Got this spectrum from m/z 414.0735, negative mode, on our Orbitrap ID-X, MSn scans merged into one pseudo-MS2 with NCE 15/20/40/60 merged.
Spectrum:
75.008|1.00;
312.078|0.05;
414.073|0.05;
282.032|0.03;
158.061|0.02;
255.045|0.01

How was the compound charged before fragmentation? [M-H]-. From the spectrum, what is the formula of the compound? C21H18ClNO6. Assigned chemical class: Indoles and derivatives / Benzoylindoles. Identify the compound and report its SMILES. COc1ccc2c(c1)c(CC(=O)OCC(=O)O)c(C)n2C(=O)c1ccc(Cl)cc1. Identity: acemetacin.
